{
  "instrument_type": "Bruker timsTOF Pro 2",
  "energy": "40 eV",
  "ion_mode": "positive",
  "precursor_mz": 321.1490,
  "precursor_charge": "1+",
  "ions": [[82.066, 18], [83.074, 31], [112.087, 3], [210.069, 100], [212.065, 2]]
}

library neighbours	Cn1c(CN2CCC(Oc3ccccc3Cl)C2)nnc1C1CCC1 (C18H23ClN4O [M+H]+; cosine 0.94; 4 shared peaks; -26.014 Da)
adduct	[M+H]+
formula	C16H21ClN4O
smiles	N1(Cc2nnc(CC)n2C)CCC(Oc2ccccc2Cl)C1
name	3-{[3-(2-chlorophenoxy)pyrrolidin-1-yl]methyl}-5-ethyl-4-methyl-4H-1,2,4-triazole
